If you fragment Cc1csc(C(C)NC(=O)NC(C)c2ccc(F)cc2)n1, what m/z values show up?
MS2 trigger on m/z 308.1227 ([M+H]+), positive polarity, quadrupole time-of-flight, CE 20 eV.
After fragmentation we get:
**small (≤ 5 %)** 308.1241
**medium (5–30 %)** 123.0609,169.0436,186.0705
**large (> 30 %)** 126.0376,143.0642
CCS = 169.0
